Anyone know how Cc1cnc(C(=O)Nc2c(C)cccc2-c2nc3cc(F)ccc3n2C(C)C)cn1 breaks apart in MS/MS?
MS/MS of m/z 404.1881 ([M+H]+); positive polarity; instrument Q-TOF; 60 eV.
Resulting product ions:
peak_mz = [93.0453, 210.0596, 223.0674, 224.0751, 225.0818, 240.0940, 241.1003, 251.0856, 268.0895, 276.0920, 328.1005, 344.1318]
relInt = [49, 15, 5, 37, 19, 8, 5, 8, 57, 5, 6, 100]
CCS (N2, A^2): 196.4
